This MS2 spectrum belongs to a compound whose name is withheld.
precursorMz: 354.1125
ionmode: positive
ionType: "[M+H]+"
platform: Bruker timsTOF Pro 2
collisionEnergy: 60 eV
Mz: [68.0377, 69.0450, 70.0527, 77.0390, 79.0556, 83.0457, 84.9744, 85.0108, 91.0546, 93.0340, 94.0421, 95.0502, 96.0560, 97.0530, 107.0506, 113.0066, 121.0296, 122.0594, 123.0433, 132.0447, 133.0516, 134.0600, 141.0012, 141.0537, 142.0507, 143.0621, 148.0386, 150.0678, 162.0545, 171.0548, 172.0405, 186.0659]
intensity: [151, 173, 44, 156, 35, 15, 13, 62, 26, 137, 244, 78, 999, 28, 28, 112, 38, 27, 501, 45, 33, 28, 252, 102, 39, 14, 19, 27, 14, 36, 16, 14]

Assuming [M+H]+, subtracting the adduct gives 354.1125 - 1.0073 = 353.1052 Da for the neutral.
Against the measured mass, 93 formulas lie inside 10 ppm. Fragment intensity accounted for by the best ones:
C13H13F2N7O3 +1.2 ppm, 99%
C12H20FN3O6S -1.3 ppm, 96%
C15H19N3O5S +1.9 ppm, 100%
C10H14F3N7O4 -2.0 ppm, 98%
C11H18F2N5O4P -3.5 ppm, 98%
Fragment-based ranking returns C15H19N3O5S; error = +1.9 ppm, RDBE = 8.
Formulas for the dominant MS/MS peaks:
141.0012 C6H5O2S+, loss of C9H15N3O3
113.0066 C5H5OS+, loss of C10H15N3O4
96.0560 C4H6N3+, loss of C11H14O5S
95.0502 C6H7O+, loss of C9H13N3O4S
93.0340 C6H5O+, loss of C9H15N3O4S
79.0556 C6H7+, loss of C9H13N3O5S
77.0390 C6H5+, loss of C9H15N3O5S; phenyl
69.0450 C3H5N2+, loss of C12H15NO5S
68.0377 C3H4N2+, loss of C12H16NO5S
Best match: CCC(C)Oc1cccc(S(=O)(=O)Nc2cnn(C)c2C(=O)O)c1 [C15H19N3O5S]
